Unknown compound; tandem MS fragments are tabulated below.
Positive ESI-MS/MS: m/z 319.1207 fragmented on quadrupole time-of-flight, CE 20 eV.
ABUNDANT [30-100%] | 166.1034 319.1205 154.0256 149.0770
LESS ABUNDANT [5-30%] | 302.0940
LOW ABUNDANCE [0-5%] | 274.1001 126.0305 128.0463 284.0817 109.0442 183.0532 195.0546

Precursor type [M+H]+; M(neutral) = 319.1207 - 1.0073 = 318.1134 Da.
Taking C15H15FN4O3 from the 60 candidates at 10 ppm (+1.9 ppm error, RDBE 10).
Explaining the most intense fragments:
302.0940 C15H13FN3O3+, loss of ammonia (H3N)
274.1001 C14H13FN3O2+, loss of formamide (or NH3 + CO) (CH3NO)
166.1034 C10H13FN+, loss of C5H3N3O3
154.0256 C5H4N3O3+, loss of C10H12FN
149.0770 C10H10F+, loss of C5H6N4O3
Fragment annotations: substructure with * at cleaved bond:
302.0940 *c1c(C(=O)N2CCc3ccc(F)cc3C2C)[nH]c(=O)[nH]c1=O
166.1034 *N1CCc2ccc(F)cc2C1C
154.0256 *C(=O)c1[nH]c(=O)[nH]c(=O)c1N
149.0770 *CCc1ccc(F)cc1C(*)C
Identified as CC1c2cc(F)ccc2CCN1C(=O)c1[nH]c(=O)[nH]c(=O)c1N (molecular formula C15H15FN4O3).
